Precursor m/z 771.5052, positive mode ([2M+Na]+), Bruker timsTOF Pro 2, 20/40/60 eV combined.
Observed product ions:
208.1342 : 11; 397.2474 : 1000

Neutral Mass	374.2569
Formula	C22H34N2O3
Smiles	Cc1cccc(C(C)(C)CNC(=O)N2CCC(OCC3CCCO3)CC2)c1
